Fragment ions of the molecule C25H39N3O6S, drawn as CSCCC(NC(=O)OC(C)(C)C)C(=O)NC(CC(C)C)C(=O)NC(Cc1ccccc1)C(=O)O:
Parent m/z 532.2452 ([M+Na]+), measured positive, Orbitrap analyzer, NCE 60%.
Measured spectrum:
large, > 30 % | 154.084, 172.040, 188.068, 285.126
